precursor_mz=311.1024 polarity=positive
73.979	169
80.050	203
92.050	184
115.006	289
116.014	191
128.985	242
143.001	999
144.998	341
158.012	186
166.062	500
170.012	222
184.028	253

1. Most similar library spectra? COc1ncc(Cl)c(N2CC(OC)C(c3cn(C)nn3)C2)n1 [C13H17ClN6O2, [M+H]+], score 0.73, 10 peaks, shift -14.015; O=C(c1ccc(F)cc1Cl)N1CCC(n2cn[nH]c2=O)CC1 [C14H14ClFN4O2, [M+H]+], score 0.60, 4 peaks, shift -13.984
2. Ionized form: [M+H]+
3. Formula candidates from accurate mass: C8H16FN6O4P (-1.1 ppm), C12H15ClN6O2 (+2.0 ppm), C10H11F5N6 (-4.6 ppm), C7H15ClF4N6O (+6.2 ppm); 61 CHNOPSFCl formulas within 10 ppm
4. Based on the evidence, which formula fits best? C12H15ClN6O2
5. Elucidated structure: COc1ncc(Cl)c(N2CC(OC)C(c3c[nH]nn3)C2)n1
6. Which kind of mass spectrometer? Bruker timsTOF Pro 2
7. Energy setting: 60 eV
8. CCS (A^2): 167.8
